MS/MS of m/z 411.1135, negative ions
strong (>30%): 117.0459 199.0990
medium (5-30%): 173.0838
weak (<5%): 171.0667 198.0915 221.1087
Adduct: [M-H]-
Neutral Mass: 412.1205
Formula: C20H20N4O4S
Fragments: 199.0990 C11H11N4-, 173.0838 C9H9N4-
Smiles: Cc1cc(C(=O)O)cc(S(=O)(=O)Nc2cccc(-c3nnc4n3CCC4)c2)c1C
Instrument: Bruker timsTOF Pro 2
Collision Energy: 60 eV
Ccs: 193.9
